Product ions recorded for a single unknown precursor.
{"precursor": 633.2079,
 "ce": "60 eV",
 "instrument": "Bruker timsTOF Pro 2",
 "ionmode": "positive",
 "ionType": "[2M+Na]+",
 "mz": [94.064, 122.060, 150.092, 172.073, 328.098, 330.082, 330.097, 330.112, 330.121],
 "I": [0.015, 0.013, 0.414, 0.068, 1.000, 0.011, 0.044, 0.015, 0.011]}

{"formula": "C16H19NO3S", "smiles": "Cc1cccc(S(=O)(=O)CCCn2ccc(C)cc2=O)c1"}
